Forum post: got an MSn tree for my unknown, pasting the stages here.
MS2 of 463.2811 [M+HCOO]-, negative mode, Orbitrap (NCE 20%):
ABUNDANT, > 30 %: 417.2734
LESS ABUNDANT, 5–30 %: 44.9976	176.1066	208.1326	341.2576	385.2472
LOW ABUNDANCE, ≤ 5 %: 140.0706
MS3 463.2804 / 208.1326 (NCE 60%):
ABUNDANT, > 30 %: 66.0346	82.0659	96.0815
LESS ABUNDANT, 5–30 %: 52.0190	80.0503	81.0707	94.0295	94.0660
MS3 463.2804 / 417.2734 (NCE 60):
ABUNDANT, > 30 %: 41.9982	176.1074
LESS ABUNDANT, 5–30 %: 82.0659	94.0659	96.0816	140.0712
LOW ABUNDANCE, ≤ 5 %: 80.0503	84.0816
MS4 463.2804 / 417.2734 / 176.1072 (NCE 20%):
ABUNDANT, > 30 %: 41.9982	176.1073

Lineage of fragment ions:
C25H39N2O6-, minus CH2O2 gives C24H37N2O4-, minus C13H23NO3 gives C11H14NO-
formula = C24H38N2O4
name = methyl N-((4-tert-butylphenyl)carbonyl)leucylleucinate
smiles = COC(=O)C(CC(C)C)NC(=O)C(CC(C)C)NC(=O)c1ccc(C(C)(C)C)cc1
